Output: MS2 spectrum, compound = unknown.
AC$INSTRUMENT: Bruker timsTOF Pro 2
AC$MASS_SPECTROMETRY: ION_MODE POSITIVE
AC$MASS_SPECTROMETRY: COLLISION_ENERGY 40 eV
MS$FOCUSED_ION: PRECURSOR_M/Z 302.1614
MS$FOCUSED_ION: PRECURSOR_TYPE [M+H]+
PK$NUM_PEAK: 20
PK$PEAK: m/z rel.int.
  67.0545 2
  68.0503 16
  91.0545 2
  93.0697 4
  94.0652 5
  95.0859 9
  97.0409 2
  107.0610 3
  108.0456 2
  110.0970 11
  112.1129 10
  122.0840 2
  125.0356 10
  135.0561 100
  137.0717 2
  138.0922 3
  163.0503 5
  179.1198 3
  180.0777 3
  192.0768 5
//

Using [M+H]+, the arithmetic 302.1614 - 1.0073 gives 301.1541 Da for M.
Even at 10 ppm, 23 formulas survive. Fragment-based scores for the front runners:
C15H19N5O2 +0.8 ppm, 100%
C12H20FN5O3 -3.0 ppm, 95%
C10H20ClN9 +3.7 ppm, 92%
C13H24N3O3P -4.7 ppm, 95%
C7H24ClN9S -7.5 ppm, 60%
Fragment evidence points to C15H19N5O2; deviation +0.8 ppm, 9 rings plus double bonds.
Can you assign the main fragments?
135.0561 C7H7N2O+, loss of C8H13N3O
125.0356 C5H5N2O2+, loss of C10H15N3
112.1129 C7H14N+, loss of C8H6N4O2
110.0970 C7H12N+, loss of C8H8N4O2
68.0503 C4H6N+, loss of C11H14N4O2
Likely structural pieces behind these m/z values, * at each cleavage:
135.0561 *c1cc(=O)[nH]c(C2CC2)n1
125.0356 *C(=O)c1cc(=O)[nH]c(*)n1
Hence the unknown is CC1(C2CCN(C(=O)c3cc(=O)[nH]c(C4CC4)n3)CC2)N=N1, corresponding to C15H19N5O2.
